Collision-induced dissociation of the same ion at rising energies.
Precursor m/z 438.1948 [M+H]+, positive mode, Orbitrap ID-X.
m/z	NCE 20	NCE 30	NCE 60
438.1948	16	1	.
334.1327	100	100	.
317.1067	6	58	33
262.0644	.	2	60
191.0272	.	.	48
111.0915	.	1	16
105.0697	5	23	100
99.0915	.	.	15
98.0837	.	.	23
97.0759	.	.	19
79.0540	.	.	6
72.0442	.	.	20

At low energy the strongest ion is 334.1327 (C15H20N5O2S+), but at high energy 105.0697 (C8H9+) outgrows it.
fragments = 334.1327 C15H20N5O2S+; 317.1067 C15H17N4O2S+; 262.0644 C12H12N3O2S+; 191.0272 C9H7N2OS+; 111.0915 C6H11N2+; 105.0697 C8H9+; 99.0915 C5H11N2+; 98.0837 C5H10N2+
formula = C23H27N5O2S
smiles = CC(NC(=O)Cn1nc(C(=O)N2CCN(C)CC2)cc1-c1cccs1)c1ccccc1
